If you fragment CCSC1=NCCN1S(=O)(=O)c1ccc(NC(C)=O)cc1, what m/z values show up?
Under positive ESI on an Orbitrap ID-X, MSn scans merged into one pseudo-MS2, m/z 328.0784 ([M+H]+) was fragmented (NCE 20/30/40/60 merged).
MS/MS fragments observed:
S, above 30% of base peak: 65.0384 108.0444 131.0639 [C5H11N2S+] 134.0601 [C8H8NO+] 198.0224 [C8H8NO3S+] 328.0792 [C13H18N3O3S2+] | M, 5-30%: 44.0495 [C2H6N+] 80.0494 92.0493 [C6H6N+] 93.0334 103.0324 [C3H7N2S+] 129.0484 [C5H9N2S+] 150.0553 162.0665 241.0647 [C10H13N2O3S+] | W, below 5%: 101.0167 [C3H5N2S+]
